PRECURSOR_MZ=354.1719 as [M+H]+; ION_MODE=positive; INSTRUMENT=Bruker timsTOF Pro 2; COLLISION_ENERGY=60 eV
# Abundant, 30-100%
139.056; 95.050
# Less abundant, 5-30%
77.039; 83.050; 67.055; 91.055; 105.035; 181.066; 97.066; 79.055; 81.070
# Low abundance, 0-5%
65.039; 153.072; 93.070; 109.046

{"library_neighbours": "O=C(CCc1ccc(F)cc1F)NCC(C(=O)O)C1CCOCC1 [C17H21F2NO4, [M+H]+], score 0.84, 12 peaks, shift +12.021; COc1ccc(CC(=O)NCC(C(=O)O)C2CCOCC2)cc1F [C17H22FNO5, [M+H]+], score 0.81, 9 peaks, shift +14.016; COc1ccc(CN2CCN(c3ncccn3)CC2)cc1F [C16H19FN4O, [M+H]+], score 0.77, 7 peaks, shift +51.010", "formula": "C18H24FNO5", "precursor_ion": "C18H25FNO5+", "fragments": "181.066 C10H10FO2+; 139.056 C8H8FO+; 83.050 C5H7O+; 77.039 C6H5+; 67.055 C5H7+", "groups": "carboxylic acid; amide; methoxy; benzene ring; aryl fluoride", "smiles": "COc1ccc(CCC(=O)NCC(C(=O)O)C2CCOCC2)cc1F"}
